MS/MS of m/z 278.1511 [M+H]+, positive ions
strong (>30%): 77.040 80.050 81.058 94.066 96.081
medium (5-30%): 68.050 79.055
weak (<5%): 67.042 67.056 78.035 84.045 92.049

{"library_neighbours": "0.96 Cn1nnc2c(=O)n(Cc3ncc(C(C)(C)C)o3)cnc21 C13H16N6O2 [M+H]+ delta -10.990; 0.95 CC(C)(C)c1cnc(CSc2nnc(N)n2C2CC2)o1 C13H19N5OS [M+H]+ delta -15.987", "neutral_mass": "277.1426", "candidate_formulas": "C11H20FN3O4 (+0.1 ppm), C14H19N3O3 (+4.3 ppm), C12H16FN7 (-4.7 ppm), C14H19F4N (-5.6 ppm), C9H17F2N7O (-8.8 ppm); 13 CHNOPSFCl formulas within 10 ppm", "formula": "C14H19N3O3", "fragments": "96.081 C6H10N+, 94.066 C6H8N+, 81.058 C5H7N+, 80.050 C5H6N+", "smiles": "COCc1cc(=O)n(Cc2ncc(C(C)(C)C)o2)cn1", "instrument": "Bruker timsTOF Pro 2", "collision_energy": "60 eV", "ccs": "172.8"}
